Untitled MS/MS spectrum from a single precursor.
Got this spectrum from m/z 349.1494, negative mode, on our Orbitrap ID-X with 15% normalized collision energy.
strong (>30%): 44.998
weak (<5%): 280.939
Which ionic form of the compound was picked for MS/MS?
[M+HCOO]-
What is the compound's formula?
C13H19F3N4O
Functional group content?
amide; tertiary amine; piperidine; pyrazole; trifluoromethyl
Output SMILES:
Cn1cc(CC(=O)NC2CCN(CC(F)(F)F)CC2)cn1
